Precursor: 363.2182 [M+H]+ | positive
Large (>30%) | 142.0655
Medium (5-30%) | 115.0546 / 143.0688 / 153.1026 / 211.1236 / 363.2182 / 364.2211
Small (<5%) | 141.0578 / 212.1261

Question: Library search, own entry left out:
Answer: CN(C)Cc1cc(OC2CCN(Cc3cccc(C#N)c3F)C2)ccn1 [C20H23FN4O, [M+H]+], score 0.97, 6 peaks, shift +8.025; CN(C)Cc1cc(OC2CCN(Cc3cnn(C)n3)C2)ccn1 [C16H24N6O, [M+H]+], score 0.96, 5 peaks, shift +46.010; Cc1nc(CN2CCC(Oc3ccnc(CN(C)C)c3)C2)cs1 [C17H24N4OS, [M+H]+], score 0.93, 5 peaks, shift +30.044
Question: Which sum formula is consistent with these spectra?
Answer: C22H26N4O
Question: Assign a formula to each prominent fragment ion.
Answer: 211.1236 C14H15N2+; 153.1026 C8H13N2O+; 142.0655 C10H8N+; 141.0578 C10H7N+
Question: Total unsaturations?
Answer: 12
Question: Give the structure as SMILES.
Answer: CN(C)Cc1cc(OC2CCN(Cc3cccc4cnccc34)C2)ccn1
Question: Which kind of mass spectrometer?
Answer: Bruker timsTOF Pro 2
Question: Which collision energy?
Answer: stepped 20/40/60 eV
Question: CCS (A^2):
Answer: 178.4
